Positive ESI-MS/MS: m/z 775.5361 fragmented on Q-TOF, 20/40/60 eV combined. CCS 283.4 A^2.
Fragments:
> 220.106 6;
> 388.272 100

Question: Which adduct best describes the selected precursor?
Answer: [2M+H]+
Question: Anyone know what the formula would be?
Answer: C21H33N5O2
